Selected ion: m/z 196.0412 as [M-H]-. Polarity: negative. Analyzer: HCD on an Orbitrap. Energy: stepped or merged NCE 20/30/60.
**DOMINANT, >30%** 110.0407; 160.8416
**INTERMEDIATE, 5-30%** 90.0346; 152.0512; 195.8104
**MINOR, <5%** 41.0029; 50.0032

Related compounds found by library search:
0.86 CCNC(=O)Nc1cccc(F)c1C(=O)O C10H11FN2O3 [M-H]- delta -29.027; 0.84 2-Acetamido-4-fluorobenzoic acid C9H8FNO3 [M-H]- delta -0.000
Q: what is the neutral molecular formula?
C9H8FNO3
Which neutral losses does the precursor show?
CO2 (carbon dioxide) to 152.0512
Which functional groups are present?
carboxylic acid, amide, benzene ring, aryl fluoride
What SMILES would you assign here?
CC(=O)Nc1cccc(F)c1C(=O)O
Common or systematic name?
2-acetamido-6-fluorobenzoic acid
